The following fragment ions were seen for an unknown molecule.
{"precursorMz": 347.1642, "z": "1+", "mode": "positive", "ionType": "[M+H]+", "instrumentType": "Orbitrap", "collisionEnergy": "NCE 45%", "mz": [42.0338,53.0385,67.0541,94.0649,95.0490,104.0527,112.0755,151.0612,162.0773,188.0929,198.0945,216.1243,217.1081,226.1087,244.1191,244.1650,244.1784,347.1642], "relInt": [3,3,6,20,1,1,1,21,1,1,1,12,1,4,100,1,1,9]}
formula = C16H22N6OS
smiles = c12ncnc(N3CCCC(C(=O)N4CCSCC4)C3)c1cnn2C
